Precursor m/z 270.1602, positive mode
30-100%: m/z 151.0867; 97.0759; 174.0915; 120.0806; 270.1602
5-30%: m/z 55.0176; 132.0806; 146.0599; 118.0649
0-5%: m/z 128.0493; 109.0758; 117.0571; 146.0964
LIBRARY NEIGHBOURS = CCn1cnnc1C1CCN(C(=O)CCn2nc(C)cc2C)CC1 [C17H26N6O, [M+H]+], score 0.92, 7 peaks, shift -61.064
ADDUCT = [M+H]+
FORMULA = C16H19N3O
SMILES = Cc1cc(C)n(CCC(=O)N2CCc3ccccc32)n1
INSTRUMENT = Orbitrap ID-X
COLLISION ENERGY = merged NCE 15/20/30/60
